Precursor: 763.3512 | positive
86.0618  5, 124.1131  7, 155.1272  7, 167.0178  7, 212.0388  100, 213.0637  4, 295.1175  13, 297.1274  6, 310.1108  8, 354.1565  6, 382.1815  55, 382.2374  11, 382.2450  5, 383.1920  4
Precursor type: [2M+H]+. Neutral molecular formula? C18H27N3O4S. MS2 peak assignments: 212.0388 C9H10NO3S+, 124.1131 C8H14N+, 86.0618 C4H8NO+. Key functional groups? amide, tertiary amine, sulfonamide, benzene ring, morpholine, pyrrolidine. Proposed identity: 2,3-dimethyl-5-[(2R,3R)-2-methyl-3-(morpholin-4-yl)pyrrolidine-1-carbonyl]benzene-1-sulfonamide. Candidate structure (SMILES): N1(C2CCN(C(=O)c3cc(C)c(C)c(S(N)(=O)=O)c3)C2C)CCOCC1. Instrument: Bruker timsTOF Pro 2. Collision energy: 60 eV. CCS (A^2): 277.1.
